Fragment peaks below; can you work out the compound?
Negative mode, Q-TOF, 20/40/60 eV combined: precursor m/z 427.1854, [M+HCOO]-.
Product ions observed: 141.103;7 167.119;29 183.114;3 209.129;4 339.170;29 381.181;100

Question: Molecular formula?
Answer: C20H25F3N2O2
Question: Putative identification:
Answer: (2R)-3-cyclobutyl-2-acetamido-N-[(1r,3r)-3-[4-(trifluoromethyl)phenyl]cyclobutyl]propanamide
Question: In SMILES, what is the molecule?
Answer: CC(=O)NC(CC1CCC1)C(=O)NC1CC(c2ccc(C(F)(F)F)cc2)C1
